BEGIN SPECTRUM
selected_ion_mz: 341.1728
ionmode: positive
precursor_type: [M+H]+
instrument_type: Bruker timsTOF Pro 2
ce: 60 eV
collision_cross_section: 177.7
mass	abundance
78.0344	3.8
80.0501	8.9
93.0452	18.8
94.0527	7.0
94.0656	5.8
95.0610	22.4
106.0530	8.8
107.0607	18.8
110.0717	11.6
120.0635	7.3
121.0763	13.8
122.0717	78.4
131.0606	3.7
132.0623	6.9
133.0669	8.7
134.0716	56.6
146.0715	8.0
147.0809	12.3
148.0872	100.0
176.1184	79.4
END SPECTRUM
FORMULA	C17H20N6O2
SMILES	c1(-c2ccoc2)noc(CNC2CCCN(c3ccc(C)nn3)C2)n1
NAME	N-{[3-(furan-3-yl)-1,2,4-oxadiazol-5-yl]methyl}-1-(6-methylpyridazin-3-yl)piperidin-3-amine
